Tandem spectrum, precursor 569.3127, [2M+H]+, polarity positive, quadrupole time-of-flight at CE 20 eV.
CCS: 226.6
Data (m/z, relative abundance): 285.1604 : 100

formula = C17H20N2O2
